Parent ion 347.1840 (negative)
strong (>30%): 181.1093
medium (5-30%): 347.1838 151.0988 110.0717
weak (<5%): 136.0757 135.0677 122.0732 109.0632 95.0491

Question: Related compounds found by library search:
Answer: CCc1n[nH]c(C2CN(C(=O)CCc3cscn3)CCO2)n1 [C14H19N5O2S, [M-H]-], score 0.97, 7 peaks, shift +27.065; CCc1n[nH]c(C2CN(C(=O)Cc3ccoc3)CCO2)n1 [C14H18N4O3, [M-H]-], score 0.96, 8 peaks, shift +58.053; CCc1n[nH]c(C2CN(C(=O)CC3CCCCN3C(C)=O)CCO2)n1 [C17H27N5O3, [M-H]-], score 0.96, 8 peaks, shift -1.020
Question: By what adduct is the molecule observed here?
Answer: [M-H]-
Question: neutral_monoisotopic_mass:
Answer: 348.1910
Question: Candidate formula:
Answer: C16H24N6O3
Question: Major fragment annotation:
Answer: 181.1093 C8H13N4O-, 151.0988 C7H11N4-, 135.0677 C6H7N4-, 122.0732 C6H8N3-, 110.0717 C5H8N3-
Question: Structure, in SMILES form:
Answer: CCc1n[nH]c(C2CN(C(=O)CCCc3nc(CC)no3)CCO2)n1
Question: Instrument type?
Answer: Bruker timsTOF Pro 2
Question: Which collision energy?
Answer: 20/40/60 eV combined
Question: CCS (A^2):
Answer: 199.9
